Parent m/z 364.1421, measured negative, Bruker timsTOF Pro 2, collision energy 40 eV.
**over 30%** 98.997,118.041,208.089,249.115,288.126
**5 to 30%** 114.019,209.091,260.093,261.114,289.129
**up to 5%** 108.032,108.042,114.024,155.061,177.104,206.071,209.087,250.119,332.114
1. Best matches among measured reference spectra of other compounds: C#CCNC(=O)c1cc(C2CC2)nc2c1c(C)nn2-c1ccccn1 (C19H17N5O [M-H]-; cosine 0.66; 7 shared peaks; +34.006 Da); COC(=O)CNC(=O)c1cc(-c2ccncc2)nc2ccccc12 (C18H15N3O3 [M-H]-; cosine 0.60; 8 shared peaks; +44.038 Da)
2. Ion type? [M-H]-
3. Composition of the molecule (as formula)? C19H19N5O3
4. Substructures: ester; amide; methoxy; pyridine; pyrazole
5. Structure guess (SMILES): COC(=O)CNC(=O)c1cc(C2CC2)nc2c1c(C)nn2-c1ccccn1
